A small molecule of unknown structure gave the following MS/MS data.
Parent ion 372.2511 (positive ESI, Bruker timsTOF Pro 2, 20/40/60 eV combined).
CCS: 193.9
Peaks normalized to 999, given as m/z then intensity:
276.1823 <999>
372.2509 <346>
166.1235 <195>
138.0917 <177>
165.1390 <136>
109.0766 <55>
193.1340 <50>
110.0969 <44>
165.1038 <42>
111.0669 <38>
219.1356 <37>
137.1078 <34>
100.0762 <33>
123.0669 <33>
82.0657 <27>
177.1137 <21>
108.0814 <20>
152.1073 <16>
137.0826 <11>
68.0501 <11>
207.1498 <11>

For [M+H]+ the neutral molecule weighs 372.2511 - 1.0073 = 371.2438.
27 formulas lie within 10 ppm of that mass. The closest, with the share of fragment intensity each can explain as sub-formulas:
C19H29N7O +1.3 ppm, 100%
C19H37N3S2 +2.5 ppm, 67%
C14H29F4N7 +4.8 ppm, 54%
C18H33N3O5 +4.9 ppm, 96%
Result: C19H29N7O explains the most MS/MS signal at +1.3 ppm, RDBE 9.
Annotated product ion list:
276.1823 C14H22N5O+, loss of C5H8N2
166.1235 C10H16NO+, loss of C9H14N6
165.1390 C10H17N2+, loss of C9H13N5O
138.0917 C8H12NO+, loss of C11H18N6
109.0766 C6H9N2+, loss of C13H21N5O
Fragment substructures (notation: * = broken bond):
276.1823 *Cc1nnc(N2CCC(N3CCCCC3=O)CC2)n1C
166.1235 *CCC(CC*)N1CCCCC1=O
109.0766 *Cn1nc(C)cc1C
Best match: Cc1cc(C)n(Cc2nnc(N3CCC(N4CCCCC4=O)CC3)n2C)n1 [C19H29N7O]
